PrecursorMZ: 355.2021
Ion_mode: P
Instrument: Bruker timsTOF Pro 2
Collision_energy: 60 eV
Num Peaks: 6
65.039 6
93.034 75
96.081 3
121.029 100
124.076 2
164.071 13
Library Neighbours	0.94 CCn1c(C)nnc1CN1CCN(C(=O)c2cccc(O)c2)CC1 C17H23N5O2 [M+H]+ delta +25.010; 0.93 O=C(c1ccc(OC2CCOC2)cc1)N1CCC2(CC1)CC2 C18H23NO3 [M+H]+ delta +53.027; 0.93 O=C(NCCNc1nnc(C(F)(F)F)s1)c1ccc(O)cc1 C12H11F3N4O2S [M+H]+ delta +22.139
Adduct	[M+H]+
Candidate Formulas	C21H26N2O3 (+1.4 ppm), C19H28F2N2S (+2.0 ppm), C16H24F2N6O (-8.9 ppm), C13H27FN4O6 (+9.5 ppm); 45 CHNOPSFCl formulas within 10 ppm
Formula	C21H26N2O3
Precursor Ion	C21H27N2O3+
Fragments	164.071 C9H10NO2+, 121.029 C7H5O2+, 93.034 C6H5O+, 65.039 C5H5+
Smiles	Cn1cccc1C1COCCN1C(=O)c1cccc(OC2CCCC2)c1
